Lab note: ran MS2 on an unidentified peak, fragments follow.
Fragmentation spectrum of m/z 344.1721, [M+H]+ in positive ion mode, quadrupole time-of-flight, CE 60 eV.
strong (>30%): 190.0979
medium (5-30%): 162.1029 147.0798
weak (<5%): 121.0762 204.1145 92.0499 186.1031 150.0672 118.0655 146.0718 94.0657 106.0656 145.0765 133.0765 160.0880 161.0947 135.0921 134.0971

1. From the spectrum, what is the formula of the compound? C17H21N5O3
2. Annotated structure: c1(=O)[nH]c2c(c(C)nn2C)c(C)c1CCC(=O)NCc1cc(C)on1
